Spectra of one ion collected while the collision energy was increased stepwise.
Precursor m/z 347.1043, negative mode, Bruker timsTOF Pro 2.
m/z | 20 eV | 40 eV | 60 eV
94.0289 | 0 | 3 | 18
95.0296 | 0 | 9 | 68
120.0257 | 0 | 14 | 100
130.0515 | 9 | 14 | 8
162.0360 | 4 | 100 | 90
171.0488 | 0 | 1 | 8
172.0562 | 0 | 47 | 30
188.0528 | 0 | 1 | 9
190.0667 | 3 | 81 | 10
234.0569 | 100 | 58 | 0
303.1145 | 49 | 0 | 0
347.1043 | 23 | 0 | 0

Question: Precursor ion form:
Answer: [M-H]-
Question: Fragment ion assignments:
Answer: 303.1145 C16H16FN2O3-; 172.0562 C11H7FN-; 162.0360 C9H5FNO-; 130.0515 C5H8NO3-; 95.0296 C6H4F-; 94.0289 C5H4NO-
Question: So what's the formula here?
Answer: C17H17FN2O5
Question: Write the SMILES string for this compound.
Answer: C1(C(=O)O)COCCN1C(=O)CCc1ncc(-c2ccc(F)cc2)o1
